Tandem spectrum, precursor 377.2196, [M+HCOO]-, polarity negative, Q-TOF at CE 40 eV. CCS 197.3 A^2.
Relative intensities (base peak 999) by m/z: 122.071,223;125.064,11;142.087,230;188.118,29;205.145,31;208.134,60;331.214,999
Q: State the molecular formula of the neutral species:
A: C18H28N4O2
Q: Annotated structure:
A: C1CCC(CNC(=O)C2(C)CCOCC2)N1c1cc(C)nc(C)n1
